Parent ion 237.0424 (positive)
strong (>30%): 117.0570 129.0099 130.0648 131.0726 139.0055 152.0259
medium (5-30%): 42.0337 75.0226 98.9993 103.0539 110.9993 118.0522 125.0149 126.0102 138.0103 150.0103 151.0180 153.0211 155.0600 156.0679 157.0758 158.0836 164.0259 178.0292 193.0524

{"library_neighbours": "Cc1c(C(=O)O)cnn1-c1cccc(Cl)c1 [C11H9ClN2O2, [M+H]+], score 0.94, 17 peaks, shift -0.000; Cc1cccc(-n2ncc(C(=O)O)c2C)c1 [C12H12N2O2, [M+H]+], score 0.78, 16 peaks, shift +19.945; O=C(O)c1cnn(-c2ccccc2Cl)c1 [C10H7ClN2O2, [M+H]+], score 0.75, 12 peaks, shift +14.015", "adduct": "[M+H]+", "formula": "C11H9ClN2O2", "diagnostic_ions": "125.0149 = chlorobenzyl", "rdbe": "8", "smiles": "Cc1c(C(=O)O)cnn1-c1ccc(Cl)cc1", "name": "1-(4-chlorophenyl)-5-methyl-1H-pyrazole-4-carboxylic acid", "instrument": "Orbitrap ID-X", "collision_energy": "NCE 60"}
